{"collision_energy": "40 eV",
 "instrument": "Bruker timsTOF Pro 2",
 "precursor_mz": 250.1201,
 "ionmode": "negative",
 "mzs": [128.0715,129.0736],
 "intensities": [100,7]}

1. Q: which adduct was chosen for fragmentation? [M-H]-
2. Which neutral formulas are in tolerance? C12H17N3O3 (+1.5 ppm), C10H22NO4P (-5.1 ppm), C12H20ClF2N (+8.5 ppm); 9 CHNOPSFCl formulas within 10 ppm
3. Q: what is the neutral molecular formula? C12H17N3O3
4. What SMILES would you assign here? Cn1cc(CC(=O)NC(CC2CC2)C(=O)O)cn1
